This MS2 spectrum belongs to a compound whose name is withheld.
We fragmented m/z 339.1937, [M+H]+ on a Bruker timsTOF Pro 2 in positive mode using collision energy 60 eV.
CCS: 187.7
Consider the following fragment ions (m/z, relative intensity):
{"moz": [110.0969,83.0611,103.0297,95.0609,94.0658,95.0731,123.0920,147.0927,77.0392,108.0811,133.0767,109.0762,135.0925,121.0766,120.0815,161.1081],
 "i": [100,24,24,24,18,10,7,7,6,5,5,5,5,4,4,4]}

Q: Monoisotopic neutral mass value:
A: 338.1855
Q: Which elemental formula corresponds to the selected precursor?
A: C18H23N6O+
Q: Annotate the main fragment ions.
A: 110.0969 C7H12N+; 103.0297 C6H3N2+; 83.0611 C4H7N2+
Q: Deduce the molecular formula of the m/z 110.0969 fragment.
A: C7H12N+
Q: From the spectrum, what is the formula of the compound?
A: C18H22N6O
Q: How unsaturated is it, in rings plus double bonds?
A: 11
Q: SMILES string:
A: CN1CCCC(CNC(=O)c2ccc(C#N)cn2)C1c1cncn1C
